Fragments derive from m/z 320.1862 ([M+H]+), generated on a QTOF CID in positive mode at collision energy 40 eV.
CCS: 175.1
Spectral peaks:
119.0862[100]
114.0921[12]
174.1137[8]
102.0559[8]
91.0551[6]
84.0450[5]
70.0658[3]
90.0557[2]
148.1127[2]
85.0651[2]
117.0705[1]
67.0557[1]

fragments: 174.1137 C8H16NO3+, 119.0862 C9H11+, 114.0921 C6H12NO+, 102.0559 C4H8NO2+, 91.0551 C7H7+, 84.0450 C4H6NO+
diagnostic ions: 91.0551 = benzyl/tropylium
formula: C18H25NO4
groups: carboxylic acid, amide, benzene ring
smiles: Cc1ccc(C)c(CC(=O)N(CCC(=O)O)C2CCOCC2)c1
